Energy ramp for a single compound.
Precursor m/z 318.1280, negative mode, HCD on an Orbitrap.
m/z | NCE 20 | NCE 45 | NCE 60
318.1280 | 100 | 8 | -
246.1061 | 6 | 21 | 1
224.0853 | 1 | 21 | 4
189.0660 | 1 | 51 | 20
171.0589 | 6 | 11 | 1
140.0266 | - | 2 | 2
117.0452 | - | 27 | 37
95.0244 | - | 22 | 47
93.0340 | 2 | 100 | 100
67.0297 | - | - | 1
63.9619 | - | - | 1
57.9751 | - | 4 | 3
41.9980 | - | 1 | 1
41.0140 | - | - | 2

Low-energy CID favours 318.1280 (C16H20N3O2S-), whereas high-energy CID favours 93.0340 (C6H5O-).
Q: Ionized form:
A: [M-H]-
Q: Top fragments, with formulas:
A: 246.1061 C13H16N3S-; 224.0853 C10H14N3OS-; 93.0340 C6H5O-
Q: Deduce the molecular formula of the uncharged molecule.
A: C16H21N3O2S
Q: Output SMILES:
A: CC(Oc1ccccc1)C(=O)Nc1nnc(CC(C)(C)C)s1
